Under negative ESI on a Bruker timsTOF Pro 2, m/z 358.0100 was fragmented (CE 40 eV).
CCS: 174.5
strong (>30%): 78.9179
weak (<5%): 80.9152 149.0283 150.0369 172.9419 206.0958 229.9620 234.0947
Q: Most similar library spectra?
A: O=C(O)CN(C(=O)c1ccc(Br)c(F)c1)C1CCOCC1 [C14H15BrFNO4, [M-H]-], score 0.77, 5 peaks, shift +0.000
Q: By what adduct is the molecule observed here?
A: [M-H]-
Q: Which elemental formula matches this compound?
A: C14H15BrFNO4
Q: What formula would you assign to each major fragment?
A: 78.9179 Br-
Q: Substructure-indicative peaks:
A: 78.9179 = bromide
Q: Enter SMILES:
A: O=C(O)CN(C(=O)c1cc(F)cc(Br)c1)C1CCOCC1
